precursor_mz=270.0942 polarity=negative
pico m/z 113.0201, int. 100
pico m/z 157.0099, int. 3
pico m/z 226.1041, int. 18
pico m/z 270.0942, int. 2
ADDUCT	[M-H]-
FORMULA	C13H15F2NO3
FRAGMENTS	226.1041 C12H14F2NO-
NEUTRAL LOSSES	CO2 (carbon dioxide) to 226.1041
NAME	2-[(3,4-DIFLUOROPHENYL)FORMAMIDO]-4-METHYLPENTANOIC ACID
SMILES	CC(C)CC(NC(=O)c1ccc(F)c(F)c1)C(=O)O
INSTRUMENT	Orbitrap ID-X
COLLISION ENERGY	NCE 30%
